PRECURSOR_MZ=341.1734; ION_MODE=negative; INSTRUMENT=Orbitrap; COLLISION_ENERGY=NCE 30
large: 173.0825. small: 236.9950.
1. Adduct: [M-H]-
2. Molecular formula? C17H22N6O2
3. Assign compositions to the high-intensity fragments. 173.0825 C9H9N4-
4. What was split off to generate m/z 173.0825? C8H12N2O2
5. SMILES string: Cc1nc(-c2cccc(NC(=O)NC(C)CN3CCCC3=O)c2)n[nH]1
